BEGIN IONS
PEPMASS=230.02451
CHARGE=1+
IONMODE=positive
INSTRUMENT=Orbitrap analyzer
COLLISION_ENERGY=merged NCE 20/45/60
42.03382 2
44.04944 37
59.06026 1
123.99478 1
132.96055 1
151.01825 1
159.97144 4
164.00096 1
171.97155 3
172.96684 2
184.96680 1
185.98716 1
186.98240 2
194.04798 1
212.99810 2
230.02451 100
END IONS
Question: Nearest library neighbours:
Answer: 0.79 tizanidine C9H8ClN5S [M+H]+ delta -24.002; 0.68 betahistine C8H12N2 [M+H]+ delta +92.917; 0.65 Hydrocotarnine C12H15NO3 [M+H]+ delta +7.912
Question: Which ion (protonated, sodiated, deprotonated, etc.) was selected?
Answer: [M+H]+
Question: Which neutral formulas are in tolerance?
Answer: C9H9Cl2N3 (-0.5 ppm), C8H3N7S (+0.7 ppm), C5H10ClFN3O2P (-4.7 ppm); 11 CHNOPSFCl formulas within 5 ppm
Question: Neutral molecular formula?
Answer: C9H9Cl2N3
Question: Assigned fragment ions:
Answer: 159.97144 C6H4Cl2N+; 44.04944 C2H6N+
Question: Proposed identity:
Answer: clonidine
Question: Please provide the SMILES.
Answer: Clc1cccc(Cl)c1NC1=NCCN1
